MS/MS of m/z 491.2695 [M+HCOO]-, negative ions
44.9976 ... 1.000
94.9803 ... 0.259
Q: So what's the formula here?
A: C24H38N4O2S
Q: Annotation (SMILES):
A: CC1CCN(C(=O)c2cc3c(s2)CCC(C(=O)NCCN2CCN(CC)CC2)C3)CC1
Q: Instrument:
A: Orbitrap ID-X
Q: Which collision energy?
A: merged NCE 15/20/60
